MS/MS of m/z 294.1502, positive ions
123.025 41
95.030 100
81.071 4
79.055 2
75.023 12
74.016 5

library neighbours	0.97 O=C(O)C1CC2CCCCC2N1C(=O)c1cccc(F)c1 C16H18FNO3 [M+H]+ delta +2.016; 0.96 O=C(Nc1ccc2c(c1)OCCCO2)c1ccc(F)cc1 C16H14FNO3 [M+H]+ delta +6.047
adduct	[M+H]+
neutral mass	293.1427
formula	C16H20FNO3
fragments	123.025 C7H4FO+, 95.030 C6H4F+, 81.071 C6H9+, 75.023 C6H3+, 74.016 C6H2+
smiles	CCOC(=O)C1(NC(=O)c2cccc(F)c2)CCCCC1
instrument	Bruker timsTOF Pro 2
collision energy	60 eV
ccs	166.2
